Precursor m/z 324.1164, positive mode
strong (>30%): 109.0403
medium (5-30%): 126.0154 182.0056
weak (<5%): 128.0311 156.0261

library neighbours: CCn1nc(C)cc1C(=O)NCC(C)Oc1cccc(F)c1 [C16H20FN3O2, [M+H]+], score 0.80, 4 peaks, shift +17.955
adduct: [M+H]+
formula: C15H15F2N3O3
precursor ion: C15H16F2N3O3+
smiles: CCn1nc(C)cc1C(=O)Nc1cc(F)c(F)cc1C(=O)OC
instrument: Bruker timsTOF Pro 2
collision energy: 60 eV
ccs: 174.7
